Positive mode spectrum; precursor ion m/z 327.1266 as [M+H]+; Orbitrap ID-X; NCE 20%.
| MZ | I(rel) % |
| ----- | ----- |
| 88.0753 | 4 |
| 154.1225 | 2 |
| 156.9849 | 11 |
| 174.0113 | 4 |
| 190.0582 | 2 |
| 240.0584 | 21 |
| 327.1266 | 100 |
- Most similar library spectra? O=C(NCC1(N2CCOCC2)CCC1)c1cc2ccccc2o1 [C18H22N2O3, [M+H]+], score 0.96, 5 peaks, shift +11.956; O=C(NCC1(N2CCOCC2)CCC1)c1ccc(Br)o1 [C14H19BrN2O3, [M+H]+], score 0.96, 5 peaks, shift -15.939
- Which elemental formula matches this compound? C16H20ClFN2O2
- Which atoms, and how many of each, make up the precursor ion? C16H21ClFN2O2+
- Exercise: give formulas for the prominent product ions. 240.0584 C12H12ClFNO+; 174.0113 C7H6ClFNO+; 156.9849 C7H3ClFO+; 88.0753 C4H10NO+
- Which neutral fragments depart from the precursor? C4H9NO (morpholine) to 240.0584
- Anyone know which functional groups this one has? amide, tertiary amine, benzene ring, morpholine, aryl fluoride, aryl chloride
- 2D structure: O=C(NCC1(N2CCOCC2)CCC1)c1c(F)cccc1Cl
